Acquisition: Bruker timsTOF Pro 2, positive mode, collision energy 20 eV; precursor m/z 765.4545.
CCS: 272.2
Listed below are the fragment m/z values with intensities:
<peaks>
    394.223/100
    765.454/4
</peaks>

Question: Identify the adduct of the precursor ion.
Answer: [2M+Na]+
Question: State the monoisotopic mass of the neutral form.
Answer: 371.2321
Question: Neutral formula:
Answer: C20H29N5O2
